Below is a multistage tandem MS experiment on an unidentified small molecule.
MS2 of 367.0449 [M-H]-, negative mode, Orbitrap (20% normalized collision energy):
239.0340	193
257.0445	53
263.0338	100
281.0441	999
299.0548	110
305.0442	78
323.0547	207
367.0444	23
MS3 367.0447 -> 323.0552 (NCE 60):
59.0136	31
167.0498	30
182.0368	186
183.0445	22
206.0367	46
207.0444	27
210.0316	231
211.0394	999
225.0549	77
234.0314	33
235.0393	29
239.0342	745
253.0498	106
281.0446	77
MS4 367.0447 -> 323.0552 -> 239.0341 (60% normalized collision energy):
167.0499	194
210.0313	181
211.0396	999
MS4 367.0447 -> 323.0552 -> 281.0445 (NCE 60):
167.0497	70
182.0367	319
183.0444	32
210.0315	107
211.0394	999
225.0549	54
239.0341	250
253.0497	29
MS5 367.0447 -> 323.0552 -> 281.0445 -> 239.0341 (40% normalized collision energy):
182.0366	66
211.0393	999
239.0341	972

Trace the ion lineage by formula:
C19H11O8- -(CO2)-> C18H11O6- -(C4H4O2)-> C14H7O4-
C19H11O8- -(CO2)-> C18H11O6- -(C2H2O)-> C16H9O5- -(C2H2O)-> C14H7O4-
formula	C19H12O8
class	Anthracenecarboxylic acids and derivatives
name	Diacerein
smiles	CC(=O)Oc1cccc2c1C(=O)c1c(OC(C)=O)cc(C(=O)O)cc1C2=O
